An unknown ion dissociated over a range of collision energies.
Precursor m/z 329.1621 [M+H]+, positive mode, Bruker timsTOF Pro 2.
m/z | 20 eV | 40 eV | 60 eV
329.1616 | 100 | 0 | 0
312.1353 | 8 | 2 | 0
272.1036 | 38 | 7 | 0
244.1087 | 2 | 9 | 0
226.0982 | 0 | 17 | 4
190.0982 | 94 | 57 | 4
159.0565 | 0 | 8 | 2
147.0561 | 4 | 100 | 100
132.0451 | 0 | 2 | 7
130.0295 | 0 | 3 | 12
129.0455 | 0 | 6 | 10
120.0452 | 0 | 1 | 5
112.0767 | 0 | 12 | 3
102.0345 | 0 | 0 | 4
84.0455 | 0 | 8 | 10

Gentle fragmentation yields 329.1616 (C17H21N4O3+) as the main ion, while stronger fragmentation makes 147.0561 (C8H7N2O+) the main ion.
{"formula": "C17H20N4O3", "smiles": "CCN1CC(C(=O)N(C)Cc2nc3ccccc3c(=O)[nH]2)CC1=O"}
